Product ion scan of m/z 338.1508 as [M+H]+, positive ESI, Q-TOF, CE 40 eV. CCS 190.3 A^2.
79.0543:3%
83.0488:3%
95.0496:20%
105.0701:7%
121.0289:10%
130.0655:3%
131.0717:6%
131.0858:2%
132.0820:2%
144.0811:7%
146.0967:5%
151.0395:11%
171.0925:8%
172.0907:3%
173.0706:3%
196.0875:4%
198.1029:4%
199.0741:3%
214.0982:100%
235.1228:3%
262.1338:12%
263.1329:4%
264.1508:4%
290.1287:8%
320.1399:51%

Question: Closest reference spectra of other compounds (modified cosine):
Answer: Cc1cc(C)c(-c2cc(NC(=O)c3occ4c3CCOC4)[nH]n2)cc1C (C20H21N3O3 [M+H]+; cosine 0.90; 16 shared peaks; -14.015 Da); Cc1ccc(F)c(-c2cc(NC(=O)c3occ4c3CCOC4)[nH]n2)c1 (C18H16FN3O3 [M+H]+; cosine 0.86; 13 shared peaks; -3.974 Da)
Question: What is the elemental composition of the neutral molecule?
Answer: C19H19N3O3
Question: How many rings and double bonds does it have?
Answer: 12
Question: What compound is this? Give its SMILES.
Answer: Cc1cc(C)cc(-c2cc(NC(=O)c3occ4c3CCOC4)[nH]n2)c1
